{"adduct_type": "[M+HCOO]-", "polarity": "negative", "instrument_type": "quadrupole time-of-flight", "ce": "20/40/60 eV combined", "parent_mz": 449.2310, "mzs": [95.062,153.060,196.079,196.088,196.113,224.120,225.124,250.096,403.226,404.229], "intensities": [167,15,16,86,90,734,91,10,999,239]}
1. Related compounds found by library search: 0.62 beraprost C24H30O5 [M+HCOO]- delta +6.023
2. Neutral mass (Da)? 404.2325
3. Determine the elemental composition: C23H28N6O
4. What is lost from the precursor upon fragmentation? CH2O2 (formic acid from the adduct) to 403.226
5. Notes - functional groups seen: amide; benzene ring; pyrazole; pyrimidine
6. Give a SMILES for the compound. Cc1cc(C)nn1CCCNC(=O)CCc1c(C)nc2c3ccccc3nn2c1C
